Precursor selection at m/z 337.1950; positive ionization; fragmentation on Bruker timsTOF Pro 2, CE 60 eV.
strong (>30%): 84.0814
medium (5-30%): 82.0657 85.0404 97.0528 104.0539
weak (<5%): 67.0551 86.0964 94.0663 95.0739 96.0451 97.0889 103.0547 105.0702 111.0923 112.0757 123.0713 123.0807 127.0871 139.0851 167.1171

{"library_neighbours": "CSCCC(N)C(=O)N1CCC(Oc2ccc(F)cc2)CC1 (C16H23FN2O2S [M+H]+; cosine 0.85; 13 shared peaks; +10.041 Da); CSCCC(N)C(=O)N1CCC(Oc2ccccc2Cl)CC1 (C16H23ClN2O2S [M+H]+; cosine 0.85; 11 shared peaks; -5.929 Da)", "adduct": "[M+H]+", "candidate_formulas": "C18H25F5 (+0.2 ppm), C18H28N2O2S (+1.7 ppm), C19H29O3P (+6.8 ppm), C20H26F2O2 (-7.0 ppm), C18H25FN2O3 (+8.3 ppm); 32 CHNOPSFCl formulas within 10 ppm", "formula": "C18H28N2O2S", "fragments": "139.0851 C7H11N2O+, 127.0871 C6H11N2O+, 123.0807 C8H11O+, 104.0539 C4H10NS+, 97.0528 C5H7NO+, 85.0404 C3H5N2O+, 84.0814 C5H10N+, 82.0657 C5H8N+", "diagnostic_ions": "84.0814 = tetrahydropyridinium (piperidine type)", "rdbe": "6", "smiles": "CSCCC(N)C(=O)N1CCC(Oc2cc(C)ccc2C)CC1"}
